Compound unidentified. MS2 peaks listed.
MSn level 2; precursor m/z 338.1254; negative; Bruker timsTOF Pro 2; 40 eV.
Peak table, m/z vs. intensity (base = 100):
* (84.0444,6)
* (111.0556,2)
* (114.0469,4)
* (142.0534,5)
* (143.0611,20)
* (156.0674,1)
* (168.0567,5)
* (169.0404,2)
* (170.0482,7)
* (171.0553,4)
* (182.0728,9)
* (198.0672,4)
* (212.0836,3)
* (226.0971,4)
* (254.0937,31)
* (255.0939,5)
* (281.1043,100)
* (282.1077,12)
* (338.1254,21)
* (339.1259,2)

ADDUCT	[M-H]-
FORMULA	C17H17N5O3
SMILES	Cc1nnc(C2CN(C(=O)c3c[nH]nc3-c3ccccc3)CCO2)o1
